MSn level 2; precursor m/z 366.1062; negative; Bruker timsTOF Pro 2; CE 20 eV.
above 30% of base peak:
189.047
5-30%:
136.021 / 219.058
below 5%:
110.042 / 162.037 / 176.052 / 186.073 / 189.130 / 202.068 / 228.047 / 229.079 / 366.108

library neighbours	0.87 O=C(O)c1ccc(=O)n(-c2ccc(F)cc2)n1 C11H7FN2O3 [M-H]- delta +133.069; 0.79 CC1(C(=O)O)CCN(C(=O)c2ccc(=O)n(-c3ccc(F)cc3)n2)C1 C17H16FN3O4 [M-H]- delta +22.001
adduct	[M-H]-
formula	C20H15F2N3O2
smiles	O=C(NC1CC1c1cccc(F)c1)c1ccc(=O)n(-c2ccc(F)cc2)n1
